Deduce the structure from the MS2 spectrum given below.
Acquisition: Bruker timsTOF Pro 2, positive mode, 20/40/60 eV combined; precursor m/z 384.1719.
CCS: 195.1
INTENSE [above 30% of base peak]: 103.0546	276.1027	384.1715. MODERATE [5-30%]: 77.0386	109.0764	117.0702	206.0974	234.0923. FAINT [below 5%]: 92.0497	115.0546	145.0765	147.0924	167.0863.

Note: [M+H]+ assumed; M = 384.1719 - 1.0073 = 383.1646 Da.
83 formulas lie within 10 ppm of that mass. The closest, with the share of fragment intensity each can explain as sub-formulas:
C12H24F2N7O3P 0.0 ppm, 98%
C21H22FN3O3 +0.3 ppm, 100%
C15H23FN7O2P +3.0 ppm, 100%
C24H21N3O2 +3.3 ppm, 100%
C14H19F2N9O2 +4.3 ppm, 100%
Equal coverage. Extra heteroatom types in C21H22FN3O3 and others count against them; C24H21N3O2 stands (+3.3 ppm, RDBE 16).
Fragment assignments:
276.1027 C18H14NO2+, loss of C6H8N2
234.0923 C16H12NO+, loss of C8H10N2O
206.0974 C15H12N+, loss of C9H10N2O2
109.0764 C6H9N2+, loss of C18H13NO2
77.0386 C6H5+, loss of C18H17N3O2; phenyl
Fragment-to-structure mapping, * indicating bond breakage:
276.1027 *C(=O)CCc1nc(-c2ccccc2)c(-c2ccccc2)o1
234.0923 *Cc1nc(-c2ccccc2)c(-c2ccccc2)o1
109.0764 *Nc1cc(C)ccn1
Assigned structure Cc1ccnc(NC(=O)CCc2nc(-c3ccccc3)c(-c3ccccc3)o2)c1; molecular formula C24H21N3O2.
